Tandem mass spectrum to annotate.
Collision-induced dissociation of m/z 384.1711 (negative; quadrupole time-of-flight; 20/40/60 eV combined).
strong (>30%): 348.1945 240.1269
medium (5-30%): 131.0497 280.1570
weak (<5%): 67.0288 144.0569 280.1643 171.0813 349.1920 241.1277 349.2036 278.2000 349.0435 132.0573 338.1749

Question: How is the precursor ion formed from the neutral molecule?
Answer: [M+Cl]-
Question: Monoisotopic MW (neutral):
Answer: 349.2015
Question: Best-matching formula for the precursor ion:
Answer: C19H23ClN7-
Question: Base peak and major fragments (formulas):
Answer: 348.1945 C19H22N7-; 280.1570 C16H18N5-; 144.0569 C8H6N3-; 131.0497 C7H5N3-; 67.0288 C3H3N2-
Question: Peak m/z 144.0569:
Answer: C8H6N3-
Question: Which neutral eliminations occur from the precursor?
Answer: ClH (hydrogen chloride) to 348.1945
Question: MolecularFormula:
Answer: C19H23N7
Question: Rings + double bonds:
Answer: 12
Question: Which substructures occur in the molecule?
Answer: aniline nitrogen, benzene ring, imidazole, pyrazole
Question: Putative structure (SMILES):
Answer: Cc1cc(CNc2nc3ccccc3n2CCCn2ccnc2)n(C)n1
